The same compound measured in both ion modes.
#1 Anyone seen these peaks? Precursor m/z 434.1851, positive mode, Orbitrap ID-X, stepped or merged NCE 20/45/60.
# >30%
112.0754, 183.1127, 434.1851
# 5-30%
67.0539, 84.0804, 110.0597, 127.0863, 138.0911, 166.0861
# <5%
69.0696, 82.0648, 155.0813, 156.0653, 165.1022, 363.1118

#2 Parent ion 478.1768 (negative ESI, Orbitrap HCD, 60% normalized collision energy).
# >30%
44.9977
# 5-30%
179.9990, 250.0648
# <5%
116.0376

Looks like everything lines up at 433.1778 from 434.1851 as [M+H]+; 433.1786 from 478.1768 as [M+HCOO]- neutral.
Formula: C20H27N5O4S
Fragments: from the [M+H]+ precursor, 183.1127 C9H15N2O2+; 127.0863 C6H11N2O+; 112.0754 C6H10NO+; 110.0597 C6H8NO+; 84.0804 C5H10N+
Smiles: O=C(CCn1cnc2cc(S(=O)(=O)N3CCCC3)ccc21)N1CCC(C(N)=O)CC1
Name: 1-{3-[5-(PYRROLIDINE-1-SULFONYL)-1H-1,3-BENZODIAZOL-1-YL]PROPANOYL}PIPERIDINE-4-CARBOXAMIDE
